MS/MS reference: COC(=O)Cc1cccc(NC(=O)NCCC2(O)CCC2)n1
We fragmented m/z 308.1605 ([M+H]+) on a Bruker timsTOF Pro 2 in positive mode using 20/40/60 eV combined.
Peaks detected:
strong (>30%): 107.0608 [C6H7N2+] 133.0402 [C7H5N2O+] 193.0613 [C9H9N2O3+] 210.0879 [C9H12N3O3+]
medium (5-30%): 80.0502 [C5H6N+] 81.0706 [C6H9+] 105.0452 [C6H5N2+] 106.0291 [C6H4NO+] 116.1075 [C6H14NO+] 135.0560 [C7H7N2O+] 150.0666 [C7H8N3O+] 161.0350 [C8H5N2O2+] 167.0823 [C8H11N2O2+] 222.0879 [C10H12N3O3+] 290.1505 [C15H20N3O3+] 308.1611 [C15H22N3O4+]
